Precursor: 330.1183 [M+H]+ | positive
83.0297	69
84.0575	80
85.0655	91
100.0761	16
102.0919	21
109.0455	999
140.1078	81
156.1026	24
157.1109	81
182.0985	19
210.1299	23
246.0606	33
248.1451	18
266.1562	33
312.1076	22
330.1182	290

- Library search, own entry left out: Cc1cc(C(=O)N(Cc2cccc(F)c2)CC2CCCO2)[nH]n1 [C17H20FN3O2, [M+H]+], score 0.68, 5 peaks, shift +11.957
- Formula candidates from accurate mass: C9H20ClN5O6 (+2.5 ppm), C13H23ClF2NO2P (-3.9 ppm), C15H20FNO4S (+4.0 ppm), C15H21ClFN3S (-5.6 ppm), C9H21FN5O3PS (+7.1 ppm); 53 CHNOPSFCl formulas within 10 ppm
- Predicted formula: C15H20FNO4S
- Which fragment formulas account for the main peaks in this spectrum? 157.1109 C8H15NO2+; 109.0455 C7H6F+; 85.0655 C5H9O+
- What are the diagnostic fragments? 109.0455 = fluorobenzyl
- Structure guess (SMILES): CC(C(=O)NCC1CCCO1)S(=O)(=O)Cc1ccccc1F
- Which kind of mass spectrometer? Bruker timsTOF Pro 2
- Collision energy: 20/40/60 eV combined
- CCS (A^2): 169.1
